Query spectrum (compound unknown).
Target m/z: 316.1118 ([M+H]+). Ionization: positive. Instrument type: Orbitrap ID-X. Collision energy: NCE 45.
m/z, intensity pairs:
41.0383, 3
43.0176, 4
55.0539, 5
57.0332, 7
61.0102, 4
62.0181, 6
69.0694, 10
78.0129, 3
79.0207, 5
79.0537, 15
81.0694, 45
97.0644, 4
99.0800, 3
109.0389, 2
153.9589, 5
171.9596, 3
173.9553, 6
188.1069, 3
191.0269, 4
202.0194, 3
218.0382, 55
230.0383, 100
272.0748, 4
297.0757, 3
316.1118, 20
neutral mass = 315.1041
precursor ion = C16H18N3O2S+
formula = C16H17N3O2S
rdbe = 10
smiles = O=c1c2cc(-c3cccs3)nn2ccn1CC1CCCOC1
